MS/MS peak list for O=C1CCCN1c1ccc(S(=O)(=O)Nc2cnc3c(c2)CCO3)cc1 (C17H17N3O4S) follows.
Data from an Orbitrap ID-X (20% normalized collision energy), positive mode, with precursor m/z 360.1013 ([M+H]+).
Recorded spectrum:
360.1008:100[C17H18N3O4S+] 136.0626:8[C7H8N2O+] 135.0548:4[C7H7N2O+] 125.0592:4
